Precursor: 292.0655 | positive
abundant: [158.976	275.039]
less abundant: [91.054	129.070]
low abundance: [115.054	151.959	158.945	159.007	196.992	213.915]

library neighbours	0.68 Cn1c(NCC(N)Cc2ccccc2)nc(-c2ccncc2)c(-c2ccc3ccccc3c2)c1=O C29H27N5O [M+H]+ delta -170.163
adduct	[M+H]+
candidate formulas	C16H15Cl2N (+0.2 ppm), C11H14FNO5S (+1.9 ppm), C8H19Cl2N3O2S (+2.5 ppm), C6H9F4N5O4 (-2.9 ppm), C12H16ClFNO2P (-3.1 ppm); 23 CHNOPSFCl formulas within 5 ppm
formula	C16H15Cl2N
fragments	275.039 C16H13Cl2+; 158.976 C7H5Cl2+; 129.070 C10H9+
class	Benzenoids / Tetralins
smiles	NC1CCC(c2ccc(Cl)c(Cl)c2)c2ccccc21
name	Dasotraline
instrument	Orbitrap ID-X
collision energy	20% (normalized)
